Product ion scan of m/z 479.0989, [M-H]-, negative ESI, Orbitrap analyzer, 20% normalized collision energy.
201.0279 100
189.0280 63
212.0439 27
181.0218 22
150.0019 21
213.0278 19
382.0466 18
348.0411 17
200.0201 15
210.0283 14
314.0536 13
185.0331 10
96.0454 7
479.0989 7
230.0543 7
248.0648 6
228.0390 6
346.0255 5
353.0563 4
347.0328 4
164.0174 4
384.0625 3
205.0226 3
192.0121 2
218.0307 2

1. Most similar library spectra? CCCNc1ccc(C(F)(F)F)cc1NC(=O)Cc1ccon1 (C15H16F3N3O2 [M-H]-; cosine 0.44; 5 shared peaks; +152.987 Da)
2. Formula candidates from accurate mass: C17H24N2O12S (+2.5 ppm), C15H26ClN8O2PS2 (+3.2 ppm), C21H19F3N4O4S (-3.6 ppm); 227 CHNOPSFCl formulas within 5 ppm
3. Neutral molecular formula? C21H19F3N4O4S
4. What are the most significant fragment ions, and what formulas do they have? 230.0543 C9H7F3N3O-, 212.0439 C9H5F3N3-, 201.0279 C8H4F3N2O-, 189.0280 C7H4F3N2O-, 185.0331 C8H4F3N2-, 181.0218 C8H3F2N2O-, 150.0019 C7H4NOS-, 96.0454 C5H6NO-
5. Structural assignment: Cc1cc(CSc2ccccc2C(=O)NCCNc2ccc(C(F)(F)F)cc2[N+](=O)[O-])on1
